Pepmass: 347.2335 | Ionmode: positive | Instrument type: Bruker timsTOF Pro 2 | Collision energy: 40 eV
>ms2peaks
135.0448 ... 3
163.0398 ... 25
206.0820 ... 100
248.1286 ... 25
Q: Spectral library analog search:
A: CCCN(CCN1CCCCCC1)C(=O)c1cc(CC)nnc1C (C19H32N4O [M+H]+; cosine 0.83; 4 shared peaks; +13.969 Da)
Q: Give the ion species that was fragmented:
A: [M+H]+
Q: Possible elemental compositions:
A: C17H31FN2O4 (-1.6 ppm), C20H30N2O3 (+1.7 ppm), C19H35ClO3 (-3.6 ppm), C15H30F4N2O2 (+5.4 ppm); 20 CHNOPSFCl formulas within 10 ppm
Q: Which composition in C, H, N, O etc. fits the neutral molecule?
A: C20H30N2O3
Q: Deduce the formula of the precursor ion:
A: C20H31N2O3+
Q: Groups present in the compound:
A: carboxylic acid, amide, tertiary amine, benzene ring
Q: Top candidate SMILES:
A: Cc1cc(C(=O)O)ccc1C(=O)N(CCN1CCCCCC1)C(C)C
